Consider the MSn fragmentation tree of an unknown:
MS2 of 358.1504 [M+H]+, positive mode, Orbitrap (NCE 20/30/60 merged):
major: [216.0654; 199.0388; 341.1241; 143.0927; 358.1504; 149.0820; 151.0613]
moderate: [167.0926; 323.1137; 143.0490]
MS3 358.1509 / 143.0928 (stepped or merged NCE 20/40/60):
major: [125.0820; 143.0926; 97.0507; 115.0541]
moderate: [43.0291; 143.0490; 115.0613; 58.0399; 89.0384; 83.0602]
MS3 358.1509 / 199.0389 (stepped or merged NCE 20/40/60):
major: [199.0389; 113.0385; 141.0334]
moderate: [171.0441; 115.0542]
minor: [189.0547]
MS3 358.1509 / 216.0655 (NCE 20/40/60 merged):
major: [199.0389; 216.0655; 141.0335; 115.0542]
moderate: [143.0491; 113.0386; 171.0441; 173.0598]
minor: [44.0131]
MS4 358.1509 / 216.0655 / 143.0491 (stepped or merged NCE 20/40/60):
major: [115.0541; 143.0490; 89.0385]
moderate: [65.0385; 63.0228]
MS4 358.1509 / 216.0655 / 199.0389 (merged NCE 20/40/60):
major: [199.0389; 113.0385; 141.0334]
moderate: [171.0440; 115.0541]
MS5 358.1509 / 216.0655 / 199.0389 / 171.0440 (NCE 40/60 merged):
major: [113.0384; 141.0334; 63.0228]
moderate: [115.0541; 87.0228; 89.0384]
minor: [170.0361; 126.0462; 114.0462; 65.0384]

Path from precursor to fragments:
C17H20N5O4+, minus C12H9NO3 gives C5H11N4O+
C17H20N5O4+, minus C5H13N5O gives C12H7O3+
C17H20N5O4+, minus C5H10N4O gives C12H10NO3+, minus C2H3NO2 gives C10H7O+
C17H20N5O4+, minus C5H10N4O gives C12H10NO3+, minus H3N gives C12H7O3+, minus CO gives C11H7O2+
- Formula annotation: C17H19N5O4
- What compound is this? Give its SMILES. CC1=C(C(N)=O)C(c2ccc3c(c2)OCO3)n2nc(CCCO)nc2N1
